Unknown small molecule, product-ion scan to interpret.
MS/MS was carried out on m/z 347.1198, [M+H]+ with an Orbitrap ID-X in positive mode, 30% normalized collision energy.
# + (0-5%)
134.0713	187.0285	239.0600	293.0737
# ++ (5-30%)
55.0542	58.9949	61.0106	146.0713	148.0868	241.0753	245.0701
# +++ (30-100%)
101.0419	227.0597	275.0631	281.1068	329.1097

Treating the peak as [M+H]+ leaves a neutral of 347.1198 - 1.0073 = 346.1125 Da.
Q: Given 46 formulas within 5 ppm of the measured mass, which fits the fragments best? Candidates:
C13H22N4O3S2 -2.3 ppm, 100%
C11H16F2N8OS -3.1 ppm, 100%
C14H28Cl2O3S -3.2 ppm, 96%
Tied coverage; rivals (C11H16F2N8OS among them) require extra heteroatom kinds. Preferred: C13H22N4O3S2, -2.3 ppm, RDBE 5.
Top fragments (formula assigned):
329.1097 C13H21N4O2S2+, loss of water (H2O)
281.1068 C12H17N4O2S+, loss of CH6OS
275.0631 C9H15N4O2S2+, loss of C4H8O
241.0753 C9H13N4O2S+, loss of C4H10OS
227.0597 C8H11N4O2S+, loss of C5H12OS
148.0868 C8H10N3+, loss of C5H13NO3S2
101.0419 C5H9S+, loss of C8H14N4O3S
61.0106 C2H5S+, loss of C11H18N4O3S
55.0542 C4H7+, loss of C9H16N4O3S2
Hence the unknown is CSCC(C)(O)CNc1ccc(S(=O)(=O)NCC2CC2)nn1, corresponding to C13H22N4O3S2.
Caveat: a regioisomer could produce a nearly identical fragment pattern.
